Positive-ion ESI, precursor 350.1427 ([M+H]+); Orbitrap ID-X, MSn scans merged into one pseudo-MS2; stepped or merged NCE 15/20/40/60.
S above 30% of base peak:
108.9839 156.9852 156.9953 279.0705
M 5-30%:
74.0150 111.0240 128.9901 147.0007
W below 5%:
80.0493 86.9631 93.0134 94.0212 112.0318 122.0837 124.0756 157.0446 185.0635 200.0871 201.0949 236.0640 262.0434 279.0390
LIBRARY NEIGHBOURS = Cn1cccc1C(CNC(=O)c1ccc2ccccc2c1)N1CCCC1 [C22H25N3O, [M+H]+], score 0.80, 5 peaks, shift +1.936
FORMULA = C18H21ClFN3O
SMILES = Cn1cccc1C(CNC(=O)c1ccc(F)cc1Cl)N1CCCC1
